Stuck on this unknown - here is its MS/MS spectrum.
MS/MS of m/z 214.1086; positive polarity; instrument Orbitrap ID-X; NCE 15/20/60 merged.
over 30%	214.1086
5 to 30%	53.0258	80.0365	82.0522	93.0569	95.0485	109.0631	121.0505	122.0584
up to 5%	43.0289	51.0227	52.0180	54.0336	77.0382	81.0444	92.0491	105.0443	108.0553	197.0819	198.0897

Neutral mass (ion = [M+H]+): 214.1086 - 1.0073 = 213.1013 Da.
Note: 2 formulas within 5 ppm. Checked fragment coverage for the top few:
C7H16FNO5 +0.3 ppm, 4%
C11H11N5 -0.6 ppm, 93%
Evidence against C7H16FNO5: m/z 122.0584 is matched only by C5H6N4+ from C11H11N5.
The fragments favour C11H11N5 (-0.6 ppm; RDBE 9).
Fragment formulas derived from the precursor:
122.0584 C5H6N4+, loss of C6H6N
121.0505 C5H5N4+, loss of C6H7N
109.0631 C5H7N3+, loss of C6H5N2
108.0553 C5H6N3+, loss of C6H6N2
Each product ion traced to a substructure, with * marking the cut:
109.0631 *c1ccc(N)nc1N
108.0553 *c1ccc(N)nc1N
Record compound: phenazopyridine [C11H11N5] c1(N=Nc2ccc(N)nc2N)ccccc1
